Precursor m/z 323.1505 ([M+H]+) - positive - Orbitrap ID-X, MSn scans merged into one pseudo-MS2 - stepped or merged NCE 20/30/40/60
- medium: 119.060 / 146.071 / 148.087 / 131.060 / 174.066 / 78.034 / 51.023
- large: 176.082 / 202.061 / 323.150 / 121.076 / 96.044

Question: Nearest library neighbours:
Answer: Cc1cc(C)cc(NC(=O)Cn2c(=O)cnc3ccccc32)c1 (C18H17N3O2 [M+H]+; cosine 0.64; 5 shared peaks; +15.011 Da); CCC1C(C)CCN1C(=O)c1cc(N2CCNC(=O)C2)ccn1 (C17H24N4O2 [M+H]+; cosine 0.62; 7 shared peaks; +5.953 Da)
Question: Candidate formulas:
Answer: C11H23F4N2O2P (-0.3 ppm), C18H18N4O2 (+0.8 ppm), C10H19F5N4O2 (+1.3 ppm), C18H26OS2 (+2.2 ppm), C17H22O6 (+4.9 ppm); 21 CHNOPSFCl formulas within 5 ppm
Question: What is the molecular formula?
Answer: C18H18N4O2
Question: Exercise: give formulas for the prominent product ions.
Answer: 202.061 C10H8N3O2+; 176.082 C9H10N3O+; 146.071 C8H8N3+; 121.076 C7H9N2+; 119.060 C7H7N2+
Question: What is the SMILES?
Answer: Cc1cccc(NC(=O)Nc2c(C)nc3ccccn3c2=O)c1C
